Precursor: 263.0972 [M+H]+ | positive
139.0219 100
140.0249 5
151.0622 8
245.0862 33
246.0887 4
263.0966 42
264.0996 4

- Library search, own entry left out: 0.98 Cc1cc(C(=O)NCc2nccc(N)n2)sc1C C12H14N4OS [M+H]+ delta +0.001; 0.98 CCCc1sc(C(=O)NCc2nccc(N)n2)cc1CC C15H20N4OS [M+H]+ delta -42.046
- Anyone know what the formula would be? C12H14N4OS
- Fragment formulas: 245.0862 C12H13N4S+, 151.0622 C6H7N4O+, 139.0219 C7H7OS+
- Neutral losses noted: H2O (water) to 245.0862
- Best-matching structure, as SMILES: CCc1ccc(C(=O)NCc2nccc(N)n2)s1
- What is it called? N-[(4-aminopyrimidin-2-yl)methyl]-5-ethylthiophene-2-carboxamide
- Instrument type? Bruker timsTOF Pro 2
- Energy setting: 20 eV
